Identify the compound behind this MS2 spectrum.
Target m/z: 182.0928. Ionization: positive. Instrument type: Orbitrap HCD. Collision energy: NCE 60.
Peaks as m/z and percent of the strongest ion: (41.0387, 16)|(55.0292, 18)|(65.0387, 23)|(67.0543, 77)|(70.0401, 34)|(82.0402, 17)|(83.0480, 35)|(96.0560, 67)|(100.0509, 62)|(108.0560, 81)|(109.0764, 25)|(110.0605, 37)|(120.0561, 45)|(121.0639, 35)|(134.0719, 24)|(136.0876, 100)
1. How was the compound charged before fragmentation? [M+H]+
2. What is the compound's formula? C8H11N3O2
3. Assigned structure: O=C(O)C1CCc2nncn2CC1
